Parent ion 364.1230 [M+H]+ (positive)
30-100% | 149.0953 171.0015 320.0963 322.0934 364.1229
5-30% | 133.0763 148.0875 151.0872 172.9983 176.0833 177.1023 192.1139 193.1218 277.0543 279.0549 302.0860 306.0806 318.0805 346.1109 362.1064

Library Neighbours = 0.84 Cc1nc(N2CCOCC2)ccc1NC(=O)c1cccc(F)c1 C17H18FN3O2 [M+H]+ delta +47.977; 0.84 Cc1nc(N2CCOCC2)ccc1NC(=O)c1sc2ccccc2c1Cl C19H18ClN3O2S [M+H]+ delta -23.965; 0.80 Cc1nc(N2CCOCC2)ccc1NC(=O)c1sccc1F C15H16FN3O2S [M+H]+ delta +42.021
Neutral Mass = 363.1150
Candidate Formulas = C9H26N5O4PS2 (-1.8 ppm), C18H19ClFN3O2 (+2.0 ppm), C13H21F4NO4S (+8.2 ppm), C14H15ClFN9 (+9.4 ppm); 95 CHNOPSFCl formulas within 10 ppm
Formula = C18H19ClFN3O2
Groups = amide; benzene ring; pyridine; morpholine; aryl fluoride; aryl chloride
Smiles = Cc1ccc(C(=O)Nc2ccc(N3CCOCC3)nc2C)c(F)c1Cl
Instrument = Bruker timsTOF Pro 2
Collision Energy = 40 eV
Ccs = 191.1
